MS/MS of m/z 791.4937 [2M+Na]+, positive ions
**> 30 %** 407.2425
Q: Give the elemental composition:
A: C22H32N4O2
Q: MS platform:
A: Bruker timsTOF Pro 2
Q: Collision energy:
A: 40 eV
Q: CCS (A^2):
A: 285.6
